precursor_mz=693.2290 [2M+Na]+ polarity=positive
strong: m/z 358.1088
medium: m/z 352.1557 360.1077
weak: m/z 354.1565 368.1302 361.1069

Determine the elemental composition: C17H21NO4S. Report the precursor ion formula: C34H42N2NaO8S2+. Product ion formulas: 358.1088 C17H21NNaO4S+. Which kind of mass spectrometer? Bruker timsTOF Pro 2. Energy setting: 20 eV. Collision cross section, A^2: 256.4.
